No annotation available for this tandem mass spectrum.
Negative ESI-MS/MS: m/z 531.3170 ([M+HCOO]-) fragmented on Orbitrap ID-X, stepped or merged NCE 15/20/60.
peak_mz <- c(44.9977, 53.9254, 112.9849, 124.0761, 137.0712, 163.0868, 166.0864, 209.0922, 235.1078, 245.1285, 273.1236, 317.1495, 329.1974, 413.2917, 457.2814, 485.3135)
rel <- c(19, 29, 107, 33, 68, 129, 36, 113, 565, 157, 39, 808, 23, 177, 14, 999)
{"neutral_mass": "486.3206", "precursor_ion": "C28H43N4O6-", "fragments": "413.2917 C24H37N4O2-; 317.1495 C17H21N2O4-; 235.1078 C12H15N2O3-", "formula": "C27H42N4O4", "rdbe": "9", "groups": "ester, amide, tertiary amine, piperidine, piperazine", "smiles": "CCOC(=O)c1c(C)[nH]c(C(=O)N2CCC(CC(=O)N3CCN(C4CCCCC4)CC3)CC2)c1C"}
